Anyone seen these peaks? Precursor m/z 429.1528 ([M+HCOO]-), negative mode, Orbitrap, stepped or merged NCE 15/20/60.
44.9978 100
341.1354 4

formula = C18H20N6O4
fragments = 341.1354 C16H17N6O3-
groups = amide, piperidine, pyrazole
smiles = Cn1cc(C(=O)NCC2CCN(C(=O)c3ncoc3-c3ccon3)CC2)cn1
